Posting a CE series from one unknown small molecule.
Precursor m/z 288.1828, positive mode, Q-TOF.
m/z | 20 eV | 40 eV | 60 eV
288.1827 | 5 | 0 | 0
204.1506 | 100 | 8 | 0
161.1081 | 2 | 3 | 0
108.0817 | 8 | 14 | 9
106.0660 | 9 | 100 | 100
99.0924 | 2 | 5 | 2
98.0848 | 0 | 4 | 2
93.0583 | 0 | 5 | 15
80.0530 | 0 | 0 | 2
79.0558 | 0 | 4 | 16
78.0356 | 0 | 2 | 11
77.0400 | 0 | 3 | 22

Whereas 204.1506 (C12H18N3+) is the most intense fragment under gentle conditions, 106.0660 (C7H8N+) prevails under harsh ones.
ADDUCT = [M+H]+
FORMULA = C15H21N5O
SMILES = Cc1noc(C2CN(Cc3cccnc3C)CCN2C)n1
